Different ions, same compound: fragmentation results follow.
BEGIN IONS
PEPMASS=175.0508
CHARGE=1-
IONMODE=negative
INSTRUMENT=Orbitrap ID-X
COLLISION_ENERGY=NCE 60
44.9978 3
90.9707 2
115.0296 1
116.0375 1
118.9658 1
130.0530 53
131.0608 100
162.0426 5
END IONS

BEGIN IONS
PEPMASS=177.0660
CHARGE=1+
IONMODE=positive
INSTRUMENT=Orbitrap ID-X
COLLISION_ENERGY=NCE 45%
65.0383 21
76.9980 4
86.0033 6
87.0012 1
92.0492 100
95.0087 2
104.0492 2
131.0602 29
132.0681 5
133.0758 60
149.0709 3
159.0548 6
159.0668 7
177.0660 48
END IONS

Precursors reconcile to 176.0581 from 175.0508 as [M-H]-; 176.0587 from 177.0660 as [M+H]+.
- Molecular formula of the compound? C9H8N2O2
- Main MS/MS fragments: from the [M+H]+ precursor, 159.0548 C9H7N2O+, 149.0709 C8H9N2O+, 133.0758 C8H9N2+, 132.0681 C8H8N2+, 131.0602 C8H7N2+
- Top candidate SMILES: Cc1nc2ccc(C(=O)O)cc2[nH]1
